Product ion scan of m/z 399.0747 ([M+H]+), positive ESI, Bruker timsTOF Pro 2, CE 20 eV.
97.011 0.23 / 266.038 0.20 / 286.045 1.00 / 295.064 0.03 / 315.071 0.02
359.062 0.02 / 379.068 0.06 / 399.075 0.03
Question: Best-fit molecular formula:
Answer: C18H17ClF2N2O2S
Question: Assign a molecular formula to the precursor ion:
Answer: C18H18ClF2N2O2S+
Question: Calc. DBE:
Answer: 10
Question: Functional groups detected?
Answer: amide, benzene ring, thiophene, aryl chloride
Question: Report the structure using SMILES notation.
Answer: CC(F)(F)C1(C(=O)Nc2ccc(Cl)c(C(=O)NCc3cccs3)c2)CC1
Question: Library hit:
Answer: 2-chloro-5-[1-(1,1-difluoroethyl)cyclopropaneamido]-N-[(thiophen-2-yl)methyl]benzamide
